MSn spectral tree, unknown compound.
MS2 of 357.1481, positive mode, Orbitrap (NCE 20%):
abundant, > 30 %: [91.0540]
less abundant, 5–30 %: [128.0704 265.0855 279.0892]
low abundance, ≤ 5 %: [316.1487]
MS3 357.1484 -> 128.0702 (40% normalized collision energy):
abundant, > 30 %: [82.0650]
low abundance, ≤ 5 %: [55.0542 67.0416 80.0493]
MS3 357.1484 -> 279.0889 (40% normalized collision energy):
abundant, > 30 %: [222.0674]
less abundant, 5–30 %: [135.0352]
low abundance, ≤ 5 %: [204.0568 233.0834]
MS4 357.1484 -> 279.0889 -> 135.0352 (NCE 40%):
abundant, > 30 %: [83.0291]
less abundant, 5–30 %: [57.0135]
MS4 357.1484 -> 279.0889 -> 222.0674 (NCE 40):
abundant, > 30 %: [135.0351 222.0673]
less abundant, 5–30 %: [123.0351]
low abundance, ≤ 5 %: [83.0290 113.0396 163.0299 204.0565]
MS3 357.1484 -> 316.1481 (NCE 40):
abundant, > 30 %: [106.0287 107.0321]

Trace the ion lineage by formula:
C16H25N2O5S+ -(C10H15NO3S)-> C6H10NO2+
ADDUCT: [M+H]+
FORMULA: C16H24N2O5S
SMILES: COCCN(Cc1ccccc1)S(=O)(=O)N1CCC(C(=O)O)CC1
